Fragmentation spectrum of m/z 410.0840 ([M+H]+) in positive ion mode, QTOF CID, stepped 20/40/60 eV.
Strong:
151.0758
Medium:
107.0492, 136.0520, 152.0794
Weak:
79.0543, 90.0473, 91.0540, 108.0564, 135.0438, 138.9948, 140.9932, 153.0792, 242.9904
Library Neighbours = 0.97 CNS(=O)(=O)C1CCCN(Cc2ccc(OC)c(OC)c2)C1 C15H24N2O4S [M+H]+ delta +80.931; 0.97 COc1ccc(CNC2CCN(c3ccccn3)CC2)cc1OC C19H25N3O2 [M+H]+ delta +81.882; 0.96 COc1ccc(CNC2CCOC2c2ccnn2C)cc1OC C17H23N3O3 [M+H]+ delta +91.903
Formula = C19H20ClNO5S
Diagnostic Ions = 107.0492 = hydroxybenzyl, 91.0540 = benzyl/tropylium
Rdbe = 10
Smiles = c1cc(OC)c(OC)cc1CNC(=O)C1(S(=O)(=O)c2ccc(Cl)cc2)CC1
Name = 1-(4-chlorobenzenesulfonyl)-N-[(3,4-dimethoxyphenyl)methyl]cyclopropane-1-carboxamide
